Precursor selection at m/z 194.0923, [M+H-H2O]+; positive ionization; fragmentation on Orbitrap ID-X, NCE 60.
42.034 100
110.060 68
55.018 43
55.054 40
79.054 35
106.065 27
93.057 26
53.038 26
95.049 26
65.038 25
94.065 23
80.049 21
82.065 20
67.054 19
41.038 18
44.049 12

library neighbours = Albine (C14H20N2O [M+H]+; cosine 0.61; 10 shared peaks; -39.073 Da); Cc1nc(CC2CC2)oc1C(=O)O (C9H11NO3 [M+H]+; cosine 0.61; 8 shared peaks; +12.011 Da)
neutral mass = 211.0957
candidate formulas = C9H13N3O3 (-0.5 ppm), C7H15F2N3S (+0.5 ppm)
formula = C9H13N3O3
fragments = 95.049 C6H7O+; 79.054 C6H7+; 67.054 C5H7+; 65.038 C5H5+; 55.054 C4H7+; 55.018 C3H3O+; 53.038 C4H5+; 41.038 C3H5+
smiles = Cn1cc(C2OCCCC2C(=O)O)nn1
